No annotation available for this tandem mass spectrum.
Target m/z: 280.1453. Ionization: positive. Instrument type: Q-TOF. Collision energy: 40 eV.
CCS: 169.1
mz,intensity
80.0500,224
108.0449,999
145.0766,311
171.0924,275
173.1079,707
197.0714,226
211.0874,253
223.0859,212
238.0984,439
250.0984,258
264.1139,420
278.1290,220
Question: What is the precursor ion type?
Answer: [M+H]+
Question: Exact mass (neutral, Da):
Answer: 279.1372
Question: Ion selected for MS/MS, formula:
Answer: C17H18N3O+
Question: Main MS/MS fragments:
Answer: 264.1139 C16H14N3O+, 250.0984 C15H12N3O+, 238.0984 C14H12N3O+, 211.0874 C13H11N2O+, 173.1079 C11H13N2+, 171.0924 C11H11N2+, 145.0766 C9H9N2+, 108.0449 C6H6NO+
Question: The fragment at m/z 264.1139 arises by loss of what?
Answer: CH4
Question: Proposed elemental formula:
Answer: C17H17N3O
Question: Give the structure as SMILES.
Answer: O=C(c1cccnc1)N1CCN(C2CC2)c2ccccc21
